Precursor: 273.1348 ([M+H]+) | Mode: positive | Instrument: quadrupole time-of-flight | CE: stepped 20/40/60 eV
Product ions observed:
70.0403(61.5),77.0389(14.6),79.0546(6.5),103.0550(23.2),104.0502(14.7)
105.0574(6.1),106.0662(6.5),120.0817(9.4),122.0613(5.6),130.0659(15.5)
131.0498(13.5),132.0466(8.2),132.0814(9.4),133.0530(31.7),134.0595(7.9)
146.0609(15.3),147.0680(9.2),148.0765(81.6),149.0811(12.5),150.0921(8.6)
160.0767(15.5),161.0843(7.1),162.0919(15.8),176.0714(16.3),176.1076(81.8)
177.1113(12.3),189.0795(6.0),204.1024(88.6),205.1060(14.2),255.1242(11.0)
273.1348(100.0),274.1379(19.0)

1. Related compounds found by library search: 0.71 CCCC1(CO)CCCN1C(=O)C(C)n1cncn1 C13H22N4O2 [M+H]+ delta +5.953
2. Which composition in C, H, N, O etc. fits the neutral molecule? C14H16N4O2
3. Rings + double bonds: 9
4. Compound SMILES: CC(C(=O)N1CCCc2cccc(O)c21)n1cncn1
